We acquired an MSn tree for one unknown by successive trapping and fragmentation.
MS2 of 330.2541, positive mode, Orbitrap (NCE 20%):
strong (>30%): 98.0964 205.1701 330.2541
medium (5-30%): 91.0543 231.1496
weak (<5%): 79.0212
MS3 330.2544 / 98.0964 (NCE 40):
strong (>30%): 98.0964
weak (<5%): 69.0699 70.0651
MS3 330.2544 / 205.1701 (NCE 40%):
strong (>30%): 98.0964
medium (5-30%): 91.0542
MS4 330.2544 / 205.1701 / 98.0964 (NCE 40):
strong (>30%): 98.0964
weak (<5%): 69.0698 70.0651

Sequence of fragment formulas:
C20H32N3O+, minus C14H20N2O gives C6H12N+
C20H32N3O+, minus C7H11NO gives C13H21N2+, minus C7H9N gives C6H12N+
Q: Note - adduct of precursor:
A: [M+H]+
Q: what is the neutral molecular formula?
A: C20H31N3O
Q: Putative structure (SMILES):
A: O=C(NC1CCCCC1)N(Cc1ccccc1)CC1CCNCC1
